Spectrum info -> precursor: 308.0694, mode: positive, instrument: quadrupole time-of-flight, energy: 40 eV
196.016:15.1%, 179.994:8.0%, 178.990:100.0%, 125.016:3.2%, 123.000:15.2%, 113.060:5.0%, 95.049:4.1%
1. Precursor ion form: [M+H]+
2. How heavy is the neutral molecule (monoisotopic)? 307.0611
3. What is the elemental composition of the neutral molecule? C15H14ClNO4
4. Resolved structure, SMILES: CC(NC(=O)c1oc2ccccc2c1Cl)(C(=O)O)C1CC1
5. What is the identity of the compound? 2-[(3-chloro-1-benzofuran-2-yl)formamido]-2-cyclopropylpropanoic acid
